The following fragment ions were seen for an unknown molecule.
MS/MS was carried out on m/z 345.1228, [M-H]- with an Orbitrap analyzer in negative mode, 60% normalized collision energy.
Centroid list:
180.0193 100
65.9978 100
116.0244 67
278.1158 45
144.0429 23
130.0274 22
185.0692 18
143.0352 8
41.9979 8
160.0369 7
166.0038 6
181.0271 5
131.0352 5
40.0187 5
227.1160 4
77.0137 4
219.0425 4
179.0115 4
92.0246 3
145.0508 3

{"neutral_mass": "346.1309", "diagnostic_ions": "41.9979 = cyanate", "formula": "C16H19ClN6O", "rdbe": "10", "smiles": "CC1CCN(C(=O)CC#N)CC1N(C)c1nc(Cl)nc2[nH]ccc12"}
